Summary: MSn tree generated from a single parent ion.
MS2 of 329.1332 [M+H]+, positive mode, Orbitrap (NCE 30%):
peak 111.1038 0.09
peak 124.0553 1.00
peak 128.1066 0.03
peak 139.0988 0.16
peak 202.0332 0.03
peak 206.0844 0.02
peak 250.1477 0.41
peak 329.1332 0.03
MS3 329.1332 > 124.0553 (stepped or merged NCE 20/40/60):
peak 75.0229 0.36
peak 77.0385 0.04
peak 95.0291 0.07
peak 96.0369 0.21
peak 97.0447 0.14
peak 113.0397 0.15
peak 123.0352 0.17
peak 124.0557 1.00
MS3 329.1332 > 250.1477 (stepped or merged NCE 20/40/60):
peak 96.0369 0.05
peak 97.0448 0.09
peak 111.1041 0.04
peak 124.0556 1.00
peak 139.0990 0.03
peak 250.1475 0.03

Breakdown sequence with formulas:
C15H22FN2O3S+ -(C8H15NO3S)-> C7H7FN+
C15H22FN2O3S+ -(CH3O2S)-> C14H19FN2O+
Question: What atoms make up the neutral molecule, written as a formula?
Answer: C15H21FN2O3S
Question: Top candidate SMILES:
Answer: CC1CCN(C(=O)CN(c2cccc(F)c2)S(C)(=O)=O)CC1
